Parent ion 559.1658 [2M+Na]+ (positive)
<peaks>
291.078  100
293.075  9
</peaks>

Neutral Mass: 268.0882
Formula: C12H16N2O3S
Instrument: Bruker timsTOF Pro 2
Collision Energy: 40 eV
Ccs: 222.1
